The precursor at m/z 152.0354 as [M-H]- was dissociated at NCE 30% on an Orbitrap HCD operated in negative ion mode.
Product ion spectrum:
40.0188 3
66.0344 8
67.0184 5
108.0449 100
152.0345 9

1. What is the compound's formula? C7H7NO3
2. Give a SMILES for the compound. Nc1ccc(C(=O)O)c(O)c1
3. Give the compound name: 4-Aminosalicylic acid
